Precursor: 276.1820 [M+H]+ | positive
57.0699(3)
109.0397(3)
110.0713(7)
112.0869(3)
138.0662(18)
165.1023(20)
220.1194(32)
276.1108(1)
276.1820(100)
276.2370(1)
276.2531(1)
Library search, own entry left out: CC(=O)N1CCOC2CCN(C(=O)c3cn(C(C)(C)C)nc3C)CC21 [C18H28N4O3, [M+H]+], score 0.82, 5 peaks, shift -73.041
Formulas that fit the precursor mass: C14H21N5O (+0.4 ppm), C14H29NS2 (+2.1 ppm), C11H22FN5O2 (-3.7 ppm)
Formula: C14H21N5O
Note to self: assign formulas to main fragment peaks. 220.1194 C10H14N5O+, 165.1023 C9H13N2O+, 138.0662 C6H8N3O+
Propose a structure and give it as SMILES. Cc1c(C(=O)N(C)c2cnn(C)c2)cnn1CC(C)C
Instrument: Orbitrap ID-X
Collision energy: NCE 20%
